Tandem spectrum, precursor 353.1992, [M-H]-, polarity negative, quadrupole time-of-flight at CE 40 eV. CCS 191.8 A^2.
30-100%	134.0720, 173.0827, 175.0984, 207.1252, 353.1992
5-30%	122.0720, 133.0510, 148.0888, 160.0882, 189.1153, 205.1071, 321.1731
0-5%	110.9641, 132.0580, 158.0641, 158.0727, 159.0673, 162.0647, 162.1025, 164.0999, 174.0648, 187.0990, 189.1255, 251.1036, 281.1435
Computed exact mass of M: 354.2056
Q: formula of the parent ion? C20H25N4O2-
What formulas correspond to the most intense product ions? 207.1252 C10H15N4O-; 175.0984 C9H11N4-; 173.0827 C9H9N4-; 134.0720 C7H8N3-; 133.0510 C6H5N4-
Q: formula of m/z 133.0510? C6H5N4-
Interpret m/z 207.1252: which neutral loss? C10H10O
Which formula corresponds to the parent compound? C20H26N4O2
What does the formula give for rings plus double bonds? 10
Functional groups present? methoxy, tertiary amine, benzene ring, pyrrolidine
Enter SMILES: COC1CC(c2nc(C3CC3)n[nH]2)N(CCc2ccc3c(c2)CCO3)C1
